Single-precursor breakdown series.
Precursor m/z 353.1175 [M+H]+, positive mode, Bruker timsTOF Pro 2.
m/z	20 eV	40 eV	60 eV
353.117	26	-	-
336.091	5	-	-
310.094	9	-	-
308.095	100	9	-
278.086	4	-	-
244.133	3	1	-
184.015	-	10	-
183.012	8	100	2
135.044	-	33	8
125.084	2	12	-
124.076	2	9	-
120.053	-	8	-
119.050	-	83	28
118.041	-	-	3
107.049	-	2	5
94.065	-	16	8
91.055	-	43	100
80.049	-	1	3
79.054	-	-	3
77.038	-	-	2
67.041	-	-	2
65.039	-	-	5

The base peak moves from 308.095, C15H18NO4S+, at the lowest energy to 91.055, C7H7+, at the highest.
Q: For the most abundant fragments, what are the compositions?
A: 308.095 C15H18NO4S+, 183.012 C8H7O3S+, 135.044 C8H7O2+, 125.084 C7H11NO+, 119.050 C8H7O+, 94.065 C6H8N+, 91.055 C7H7+
Q: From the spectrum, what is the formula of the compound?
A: C16H20N2O5S
Q: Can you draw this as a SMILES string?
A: NC(=O)C12CCOCC1CN(S(=O)(=O)c1cccc3c1OCC3)C2
